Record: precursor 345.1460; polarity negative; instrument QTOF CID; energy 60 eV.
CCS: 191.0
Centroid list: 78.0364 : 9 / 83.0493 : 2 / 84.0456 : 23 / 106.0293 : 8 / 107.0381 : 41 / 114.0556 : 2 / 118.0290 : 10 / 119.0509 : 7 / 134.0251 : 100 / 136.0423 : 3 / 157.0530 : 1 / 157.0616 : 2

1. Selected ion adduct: [M-H]-
2. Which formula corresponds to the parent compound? C18H22N2O5
3. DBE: 9
4. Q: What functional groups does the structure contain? amide; benzene ring; piperidine
5. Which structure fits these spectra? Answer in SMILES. O=C(Nc1ccc2c(c1)OCO2)C1CCN(C(=O)C2CCCO2)CC1
